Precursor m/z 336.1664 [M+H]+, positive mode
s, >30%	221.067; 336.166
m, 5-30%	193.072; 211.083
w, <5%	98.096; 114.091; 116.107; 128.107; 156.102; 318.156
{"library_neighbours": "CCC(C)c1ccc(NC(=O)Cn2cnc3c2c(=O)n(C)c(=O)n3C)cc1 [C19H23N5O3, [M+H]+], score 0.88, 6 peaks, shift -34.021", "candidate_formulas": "C13H23F2N5OS (0.0 ppm), C15H21N5O4 (-0.7 ppm), C16H22FN5S (+3.4 ppm), C10H24F3N5O2S (-3.5 ppm); 16 CHNOPSFCl formulas within 5 ppm", "formula": "C15H21N5O4", "fragments": "221.067 C9H9N4O3+, 193.072 C8H9N4O2+, 156.102 C8H14NO2+, 128.107 C7H14NO+", "class": "Organoheterocyclic compounds / Imidazopyrimidines", "smiles": "CC1CN(C(=O)Cn2cnc3c2c(=O)n(C)c(=O)n3C)CC(C)O1", "instrument": "Orbitrap ID-X", "collision_energy": "NCE 20%"}
